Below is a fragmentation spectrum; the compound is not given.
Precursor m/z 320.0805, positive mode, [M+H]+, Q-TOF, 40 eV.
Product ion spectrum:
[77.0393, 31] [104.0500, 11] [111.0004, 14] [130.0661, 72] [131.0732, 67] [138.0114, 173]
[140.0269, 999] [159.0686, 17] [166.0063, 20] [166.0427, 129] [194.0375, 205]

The [M+H]+ assignment implies a neutral mass of 320.0805 - 1.0073 = 319.0732 Da.
70 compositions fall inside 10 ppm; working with C15H14ClN3O3 (+2.7 ppm; RDBE 10).
Product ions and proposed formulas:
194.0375 C10H9ClNO+, loss of C5H6N2O2
166.0427 C9H9ClN+, loss of C6H6N2O3
140.0269 C7H7ClN+, loss of C8H8N2O3
138.0114 C7H5ClN+, loss of C8H10N2O3
131.0732 C9H9N+, loss of C6H6ClN2O3
130.0661 C9H8N+, loss of C6H7ClN2O3
77.0393 C6H5+, loss of C9H10ClN3O3; phenyl
The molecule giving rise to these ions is Cc1cc(C(=O)NC2CCN(c3ccccc3Cl)C2=O)on1 (C15H14ClN3O3).
